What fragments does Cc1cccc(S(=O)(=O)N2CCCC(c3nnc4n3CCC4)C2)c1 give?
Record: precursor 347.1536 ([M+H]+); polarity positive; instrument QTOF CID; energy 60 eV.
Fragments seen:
136.0875 100 C7H10N3+,
110.0719 46 C5H8N3+,
123.0795 15,
91.0549 13 C7H7+,
150.1029 11 C8H12N3+,
162.1028 10 C9H12N3+,
149.0953 7,
108.0561 6 C5H6N3+,
123.0919 6,
148.0877 6 C8H10N3+,
134.0715 6 C7H8N3+,
163.1019 5
Ion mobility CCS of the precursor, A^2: 181.9
